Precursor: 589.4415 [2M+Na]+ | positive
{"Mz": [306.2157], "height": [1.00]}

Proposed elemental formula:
C15H29N3O2
Which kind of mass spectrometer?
Bruker timsTOF Pro 2
Which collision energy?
20 eV
CCS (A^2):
248.0
